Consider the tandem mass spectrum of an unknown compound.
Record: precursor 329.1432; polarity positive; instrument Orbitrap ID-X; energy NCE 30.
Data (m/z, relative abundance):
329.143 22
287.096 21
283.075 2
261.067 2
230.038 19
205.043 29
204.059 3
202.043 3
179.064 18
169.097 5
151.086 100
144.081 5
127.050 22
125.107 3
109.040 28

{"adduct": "[M+H]+", "formula": "C17H20N4OS", "smiles": "Cc1cc(C(=O)Nc2nc3c(C)ccc(C)c3s2)n(C(C)C)n1"}
